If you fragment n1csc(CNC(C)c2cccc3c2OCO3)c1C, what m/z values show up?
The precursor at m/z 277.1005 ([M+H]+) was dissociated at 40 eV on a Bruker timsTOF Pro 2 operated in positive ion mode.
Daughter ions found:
SMALL, ≤ 5 %: 121.065 [C8H9O+]; 103.054 [C8H7+]; 77.039 [C6H5+]
MEDIUM, 5–30 %: 131.050 [C9H7O+]; 129.048 [C5H9N2S+]; 112.022 [C5H6NS+]; 100.022 [C4H6NS+]
LARGE, > 30 %: 149.060 [C9H9O2+]; 119.050 [C8H7O+]; 91.055 [C7H7+]
Ion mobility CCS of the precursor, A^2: 160.8
